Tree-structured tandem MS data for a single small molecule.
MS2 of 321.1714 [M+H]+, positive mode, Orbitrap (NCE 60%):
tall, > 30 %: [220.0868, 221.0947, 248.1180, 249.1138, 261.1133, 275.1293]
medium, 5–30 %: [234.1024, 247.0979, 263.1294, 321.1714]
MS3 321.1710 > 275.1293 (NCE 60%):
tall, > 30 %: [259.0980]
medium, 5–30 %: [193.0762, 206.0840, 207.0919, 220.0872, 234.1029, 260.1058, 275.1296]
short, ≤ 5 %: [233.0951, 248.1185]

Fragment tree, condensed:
C19H21N4O+ -(C2H6O)-> C17H15N4+
{"formula": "C19H20N4O", "smiles": "CNc1ccc(-c2nc(N3CCOCC3)cc3ccccc23)cn1"}
